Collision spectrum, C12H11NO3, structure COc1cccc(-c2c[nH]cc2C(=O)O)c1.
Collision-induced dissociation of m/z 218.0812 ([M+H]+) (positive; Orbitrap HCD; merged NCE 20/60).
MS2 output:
200.0705|100 C12H10NO2+,185.0469|4 C11H7NO2+,172.0756|3 C11H10NO+,157.0520|23 C10H7NO+,145.0647|9,141.0572|2 C10H7N+,130.0413|3,129.0572|23 C9H7N+,115.0542|8,102.0464|7
